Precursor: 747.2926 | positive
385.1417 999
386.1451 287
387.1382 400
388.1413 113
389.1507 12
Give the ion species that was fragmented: [2M+Na]+. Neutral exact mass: 362.1510. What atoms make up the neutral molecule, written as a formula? C18H23ClN4O2. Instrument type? Bruker timsTOF Pro 2. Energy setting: 20 eV. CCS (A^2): 268.6.
